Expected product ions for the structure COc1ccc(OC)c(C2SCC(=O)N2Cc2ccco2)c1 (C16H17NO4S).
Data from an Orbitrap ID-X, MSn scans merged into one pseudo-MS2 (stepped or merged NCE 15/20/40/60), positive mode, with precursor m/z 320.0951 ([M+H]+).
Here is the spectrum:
65.0385, 37% / 77.0385, 22% /
78.0463, 61% / 81.0332, 75% /
91.0541, 72% / 121.0646, 90% /
151.0752, 100% / 178.0863, 18%
